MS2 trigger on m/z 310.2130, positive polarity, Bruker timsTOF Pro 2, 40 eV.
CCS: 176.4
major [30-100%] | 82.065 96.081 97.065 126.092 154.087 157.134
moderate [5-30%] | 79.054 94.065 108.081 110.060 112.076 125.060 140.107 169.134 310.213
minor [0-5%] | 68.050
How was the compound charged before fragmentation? [M+H]+. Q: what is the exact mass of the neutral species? 309.2052. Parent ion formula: C16H28N3O3+. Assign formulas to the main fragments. 157.134 C8H17N2O+, 154.087 C8H12NO2+, 126.092 C7H12NO+, 125.060 C7H9O2+, 108.081 C7H10N+, 97.065 C6H9O+, 96.081 C6H10N+, 82.065 C5H8N+. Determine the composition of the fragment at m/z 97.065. C6H9O+. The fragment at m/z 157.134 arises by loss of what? C8H11NO2. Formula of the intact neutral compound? C16H27N3O3. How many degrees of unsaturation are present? 5. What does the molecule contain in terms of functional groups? amide; secondary amine; piperidine; morpholine; pyrrolidine. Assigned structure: C1COC2(CCN(C(=O)C34CNCC3CCOC4)CC2)CN1.
